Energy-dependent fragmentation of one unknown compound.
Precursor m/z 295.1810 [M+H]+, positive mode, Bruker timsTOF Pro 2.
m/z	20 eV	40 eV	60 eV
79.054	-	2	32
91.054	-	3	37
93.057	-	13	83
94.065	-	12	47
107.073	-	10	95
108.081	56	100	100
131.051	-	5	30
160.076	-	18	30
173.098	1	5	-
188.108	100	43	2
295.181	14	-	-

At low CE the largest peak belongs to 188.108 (C12H14NO+); by high CE, 108.081 (C7H10N+) is largest.
Q: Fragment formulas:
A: 188.108 C12H14NO+; 160.076 C10H10NO+; 131.051 C9H7O+; 108.081 C7H10N+; 107.073 C7H9N+; 94.065 C6H8N+; 93.057 C6H7N+; 91.054 C7H7+
Q: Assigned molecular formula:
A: C19H22N2O
Q: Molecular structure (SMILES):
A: C1(NCc2cncc(C)c2)CC2(CCC2)Oc2ccccc21
